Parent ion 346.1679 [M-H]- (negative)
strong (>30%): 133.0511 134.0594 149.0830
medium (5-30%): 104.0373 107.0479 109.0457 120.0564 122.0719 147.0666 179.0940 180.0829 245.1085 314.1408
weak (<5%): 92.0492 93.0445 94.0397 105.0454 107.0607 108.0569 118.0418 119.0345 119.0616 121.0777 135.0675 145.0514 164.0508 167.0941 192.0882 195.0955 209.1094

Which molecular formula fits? C17H22FN5O2
Can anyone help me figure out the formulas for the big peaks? 314.1408 C16H17FN5O-, 180.0829 C10H11FNO-, 179.0940 C8H11N4O-, 149.0830 C7H9N4-, 147.0666 C7H7N4-, 134.0594 C8H8NO-, 133.0511 C6H5N4-, 120.0564 C6H6N3-
Annotated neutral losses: CH4O (methanol) to 314.1408
SMILES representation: COC1CN(CC(=O)NCc2ccc(C)c(F)c2)CC1c1c[nH]nn1
Which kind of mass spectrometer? Bruker timsTOF Pro 2
Collision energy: 40 eV
CCS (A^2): 257.2
